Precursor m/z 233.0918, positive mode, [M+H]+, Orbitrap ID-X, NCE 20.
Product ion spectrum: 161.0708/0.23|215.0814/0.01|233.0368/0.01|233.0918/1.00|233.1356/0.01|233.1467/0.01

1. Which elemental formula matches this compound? C12H12N2O3
2. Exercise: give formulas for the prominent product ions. 161.0708 C9H9N2O+
3. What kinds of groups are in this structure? carboxylic acid, benzene ring, pyrimidine
4. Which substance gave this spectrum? 3-(2-METHYL-4-OXO-4H-QUINAZOLIN-3-YL)-PROPIONIC ACID
5. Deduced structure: Cc1nc2ccccc2c(=O)n1CCC(=O)O
